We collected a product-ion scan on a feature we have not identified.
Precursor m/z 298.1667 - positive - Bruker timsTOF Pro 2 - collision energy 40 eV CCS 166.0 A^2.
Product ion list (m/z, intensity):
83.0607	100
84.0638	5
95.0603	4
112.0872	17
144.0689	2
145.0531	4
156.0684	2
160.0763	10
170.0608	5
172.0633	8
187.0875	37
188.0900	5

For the [M+H]+ case the neutral comes to 298.1667 - 1.0073 = 297.1594 Da.
Candidate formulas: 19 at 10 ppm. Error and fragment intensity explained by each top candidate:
C16H19N5O +1.6 ppm, 95%
C13H20FN5O2 -2.3 ppm, 95%
C8H23N7O3S +3.8 ppm, 87%
C14H24N3O2P -4.0 ppm, 92%
C9H24N5O4P +9.5 ppm, 88%
Tie-break: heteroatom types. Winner C16H19N5O (+1.6 ppm, RDBE 10); runner-up C13H20FN5O2 needs more element kinds.
Fragment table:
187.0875 C11H11N2O+, loss of C5H9N3
172.0633 C8H6N5+, loss of C8H14O
170.0608 C11H8NO+, loss of C5H12N4
112.0872 C5H10N3+, loss of C11H10N2O
83.0607 C4H7N2+, loss of C12H13N3O
Assign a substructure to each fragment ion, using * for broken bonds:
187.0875 *Cc1c[nH]nc1-c1ccc(OC)cc1
172.0633 *c1n[nH]cc1CNCc1cncn1*
112.0872 *NCc1cncn1C
83.0607 *c1cncn1C
Hence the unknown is COc1ccc(-c2n[nH]cc2CNCc2cncn2C)cc1, corresponding to C16H19N5O.
